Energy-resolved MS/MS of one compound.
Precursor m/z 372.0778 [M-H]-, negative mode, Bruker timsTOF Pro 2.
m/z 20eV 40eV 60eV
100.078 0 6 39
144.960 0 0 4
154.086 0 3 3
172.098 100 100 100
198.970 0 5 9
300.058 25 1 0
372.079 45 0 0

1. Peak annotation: 300.058 C14H16Cl2NO2-, 172.098 C8H14NO3-, 100.078 C5H10NO-
2. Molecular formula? C17H21Cl2NO4
3. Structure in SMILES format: O=C(O)CCN(C(=O)CCc1cccc(Cl)c1Cl)C1CCOCC1
